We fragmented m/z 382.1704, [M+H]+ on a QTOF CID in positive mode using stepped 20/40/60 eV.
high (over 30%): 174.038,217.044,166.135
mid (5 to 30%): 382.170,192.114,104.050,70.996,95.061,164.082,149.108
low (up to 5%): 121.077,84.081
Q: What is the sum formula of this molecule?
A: C20H23N5OS
Q: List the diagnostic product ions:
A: 84.081 = tetrahydropyridinium (piperidine type)
Q: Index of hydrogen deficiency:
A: 12
Q: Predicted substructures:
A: urea; benzene ring; piperidine; pyrazole; thiazole
Q: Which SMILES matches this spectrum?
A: Cn1nccc1C1CCN(C(=O)NCc2csc(-c3ccccc3)n2)CC1
